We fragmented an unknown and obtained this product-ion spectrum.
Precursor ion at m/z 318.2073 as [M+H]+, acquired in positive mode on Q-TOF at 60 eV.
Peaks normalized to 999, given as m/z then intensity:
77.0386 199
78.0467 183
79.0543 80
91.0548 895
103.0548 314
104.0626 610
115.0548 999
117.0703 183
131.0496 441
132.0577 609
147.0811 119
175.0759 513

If [M+H]+ is correct, the neutral compound is 318.2073 - 1.0073 = 317.2000 Da.
Filtering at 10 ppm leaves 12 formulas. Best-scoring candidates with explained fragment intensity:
C19H27NO3 +2.9 ppm, 100%
C17H24FN5 -4.9 ppm, 67%
C13H28N5O2P +6.2 ppm, 50%
C12H24FN7O2 +7.8 ppm, 50%
Evidence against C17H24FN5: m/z 132.0577 is matched only by C9H8O+ from C19H27NO3.
Best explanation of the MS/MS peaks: C19H27NO3 (+2.9 ppm, RDBE 7).
Going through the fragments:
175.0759 C11H11O2+, loss of C8H17NO
132.0577 C9H8O+, loss of C10H20NO2
131.0496 C9H7O+, loss of C10H21NO2
117.0703 C9H9+, loss of C10H19NO3
115.0548 C9H7+, loss of C10H21NO3
104.0626 C8H8+, loss of C11H20NO3
103.0548 C8H7+, loss of C11H21NO3
91.0548 C7H7+, loss of C12H21NO3; benzyl/tropylium
77.0386 C6H5+, loss of C13H23NO3; phenyl
Structural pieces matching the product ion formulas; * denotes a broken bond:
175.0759 *C(=O)c1ccc(OC)c(C2CC2)c1
132.0577 *Oc1ccc(*)cc1C1CC1
131.0496 *Oc1ccc(*)cc1C1CC1
117.0703 *c1ccc(*)c(C2CC2)c1
Formula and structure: C19H27NO3; CCCC1(CO)CCN(C(=O)c2ccc(OC)c(C3CC3)c2)C1
Note: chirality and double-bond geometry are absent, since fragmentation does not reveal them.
